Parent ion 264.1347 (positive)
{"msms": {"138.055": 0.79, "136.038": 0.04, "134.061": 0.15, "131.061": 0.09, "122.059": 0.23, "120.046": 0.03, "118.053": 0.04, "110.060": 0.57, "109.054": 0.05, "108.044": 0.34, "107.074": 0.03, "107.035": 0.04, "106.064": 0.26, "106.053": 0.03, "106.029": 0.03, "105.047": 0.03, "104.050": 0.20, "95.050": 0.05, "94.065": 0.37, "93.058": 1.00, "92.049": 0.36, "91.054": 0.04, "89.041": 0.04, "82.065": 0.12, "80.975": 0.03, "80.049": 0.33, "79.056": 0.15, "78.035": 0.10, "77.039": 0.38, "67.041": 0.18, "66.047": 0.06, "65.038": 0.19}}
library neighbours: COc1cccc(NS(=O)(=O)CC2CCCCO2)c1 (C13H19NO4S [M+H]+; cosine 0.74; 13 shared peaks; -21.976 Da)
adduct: [M+H]+
formula: C13H17N3O3
fragments: 138.055 C7H8NO2+, 110.060 C6H8NO+, 108.044 C6H6NO+, 94.065 C6H8N+, 93.058 C6H7N+, 92.049 C6H6N+, 80.049 C5H6N+, 77.039 C6H5+
groups: alcohol; pyridine
smiles: Cc1ccc(OCc2nnc(C(C)C)o2)c(CO)n1
instrument: Bruker timsTOF Pro 2
collision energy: 60 eV
ccs: 164.4
